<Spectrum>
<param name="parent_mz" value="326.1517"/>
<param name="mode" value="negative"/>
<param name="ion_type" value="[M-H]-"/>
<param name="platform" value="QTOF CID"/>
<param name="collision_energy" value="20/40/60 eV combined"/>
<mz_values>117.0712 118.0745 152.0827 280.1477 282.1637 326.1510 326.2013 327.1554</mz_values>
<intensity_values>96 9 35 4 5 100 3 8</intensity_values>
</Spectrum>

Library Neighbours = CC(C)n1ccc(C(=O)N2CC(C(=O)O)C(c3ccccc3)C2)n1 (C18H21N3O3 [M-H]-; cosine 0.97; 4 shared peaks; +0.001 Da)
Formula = C18H21N3O3
Fragments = 282.1637 C17H20N3O-; 280.1477 C17H18N3O-; 152.0827 C7H10N3O-; 117.0712 C9H9-
Name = rac-(3R,4R)-4-phenyl-1-(1,3,5-trimethyl-1H-pyrazole-4-carbonyl)pyrrolidine-3-carboxylic acid
Smiles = Cc1nn(C)c(C)c1C(=O)N1CC(C(=O)O)C(c2ccccc2)C1
